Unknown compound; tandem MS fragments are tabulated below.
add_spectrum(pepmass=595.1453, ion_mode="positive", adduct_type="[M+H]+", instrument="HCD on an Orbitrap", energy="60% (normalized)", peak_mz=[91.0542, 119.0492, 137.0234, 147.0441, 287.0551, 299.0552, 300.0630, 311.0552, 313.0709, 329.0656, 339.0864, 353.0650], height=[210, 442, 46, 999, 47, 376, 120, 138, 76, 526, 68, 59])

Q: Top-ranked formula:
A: C30H26O13
Q: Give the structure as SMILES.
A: O=C(C=Cc1ccc(O)cc1)OC1C(c2c(O)cc(O)c3c(=O)cc(-c4ccc(O)c(O)c4)oc23)OC(CO)C(O)C1O
Q: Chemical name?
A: Orientin-2''-O-p-trans-coumarate
